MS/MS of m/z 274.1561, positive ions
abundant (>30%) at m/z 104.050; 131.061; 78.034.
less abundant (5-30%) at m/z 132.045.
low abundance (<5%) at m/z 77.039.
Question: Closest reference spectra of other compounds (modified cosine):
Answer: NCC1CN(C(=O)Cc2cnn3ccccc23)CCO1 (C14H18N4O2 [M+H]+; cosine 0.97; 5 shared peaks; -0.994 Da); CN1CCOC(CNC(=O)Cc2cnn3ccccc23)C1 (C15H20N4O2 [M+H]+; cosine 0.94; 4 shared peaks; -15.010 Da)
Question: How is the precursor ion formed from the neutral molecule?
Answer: [M+H]+
Question: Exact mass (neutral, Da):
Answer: 273.1477
Question: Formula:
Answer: C15H19N3O2
Question: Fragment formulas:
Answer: 131.061 C8H7N2+; 78.034 C5H4N+
Question: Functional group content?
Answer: amide, pyridine, pyrazole
Question: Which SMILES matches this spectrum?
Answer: c12ccccn1ncc2CC(=O)N1CCCOC(C)C1
Question: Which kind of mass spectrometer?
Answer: Bruker timsTOF Pro 2
Question: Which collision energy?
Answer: 60 eV
